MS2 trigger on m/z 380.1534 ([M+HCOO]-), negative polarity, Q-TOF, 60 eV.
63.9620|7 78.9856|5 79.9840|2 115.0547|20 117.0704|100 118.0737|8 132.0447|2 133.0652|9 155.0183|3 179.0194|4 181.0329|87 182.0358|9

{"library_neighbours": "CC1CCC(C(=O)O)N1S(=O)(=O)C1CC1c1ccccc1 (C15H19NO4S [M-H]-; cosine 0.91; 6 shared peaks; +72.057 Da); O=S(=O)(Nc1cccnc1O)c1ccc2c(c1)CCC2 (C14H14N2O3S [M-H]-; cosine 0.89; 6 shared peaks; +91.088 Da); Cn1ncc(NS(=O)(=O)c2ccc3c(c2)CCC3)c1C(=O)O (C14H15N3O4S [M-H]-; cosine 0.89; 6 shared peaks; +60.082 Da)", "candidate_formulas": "C18H25NO3S (-0.9 ppm), C15H23F2NO5 (+2.3 ppm), C13H23ClFN5O2 (+8.3 ppm); 38 CHNOPSFCl formulas within 10 ppm", "formula": "C18H25NO3S", "fragments": "181.0329 C9H9O2S-, 133.0652 C9H9O-, 117.0704 C9H9-, 115.0547 C9H7-, 63.9620 O2S-", "smiles": "CC1CCCC(NC(=O)C2CCS(=O)(=O)c3ccccc32)C1C", "name": "N-(2,3-dimethylcyclohexyl)-1,1-dioxo-3,4-dihydro-2H-1lambda6-benzothiopyran-4-carboxamide"}
